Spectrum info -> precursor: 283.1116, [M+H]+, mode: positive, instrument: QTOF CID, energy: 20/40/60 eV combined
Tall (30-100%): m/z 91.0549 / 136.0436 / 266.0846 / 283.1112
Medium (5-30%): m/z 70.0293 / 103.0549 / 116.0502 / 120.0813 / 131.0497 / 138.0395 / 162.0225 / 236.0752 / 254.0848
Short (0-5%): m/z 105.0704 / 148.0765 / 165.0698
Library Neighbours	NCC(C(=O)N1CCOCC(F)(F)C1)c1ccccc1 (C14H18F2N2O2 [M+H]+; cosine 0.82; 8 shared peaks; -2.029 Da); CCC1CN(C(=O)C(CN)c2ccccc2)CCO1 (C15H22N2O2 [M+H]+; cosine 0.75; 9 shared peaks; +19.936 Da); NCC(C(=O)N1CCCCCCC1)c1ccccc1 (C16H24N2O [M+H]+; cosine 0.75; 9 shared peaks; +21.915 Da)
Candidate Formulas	C11H12F2N6O (+0.9 ppm), C13H18N2O3S (+1.8 ppm), C8H13F3N6O2 (-3.1 ppm), C18H15FO2 (-4.6 ppm); 30 CHNOPSFCl formulas within 10 ppm
Formula	C13H18N2O3S
Fragments	266.0846 C13H16NO3S+, 136.0436 C4H10NO2S+, 91.0549 C7H7+
Smiles	NCC(C(=O)N1CCS(=O)(=O)CC1)c1ccccc1
